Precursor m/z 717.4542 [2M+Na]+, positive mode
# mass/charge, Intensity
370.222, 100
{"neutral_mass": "347.2321", "formula": "C18H29N5O2", "fragments": "370.222 C18H29N5NaO2+", "instrument": "Bruker timsTOF Pro 2", "collision_energy": "20 eV", "ccs": "275.9"}
